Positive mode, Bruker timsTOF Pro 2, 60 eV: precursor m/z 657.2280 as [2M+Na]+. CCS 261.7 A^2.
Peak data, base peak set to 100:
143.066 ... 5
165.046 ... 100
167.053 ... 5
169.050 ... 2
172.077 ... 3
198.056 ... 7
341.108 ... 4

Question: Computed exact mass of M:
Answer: 317.1198
Question: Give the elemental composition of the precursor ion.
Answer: C32H38N6NaO4S2+
Question: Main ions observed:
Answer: 165.046 C6H10N2NaS+
Question: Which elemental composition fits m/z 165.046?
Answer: C6H10N2NaS+
Question: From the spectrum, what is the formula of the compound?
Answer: C16H19N3O2S
Question: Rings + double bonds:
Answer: 9
Question: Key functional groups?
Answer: alcohol, urea, benzene ring, thiazole
Question: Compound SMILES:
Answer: CCCc1csc(NC(=O)NC2c3ccccc3CC2O)n1
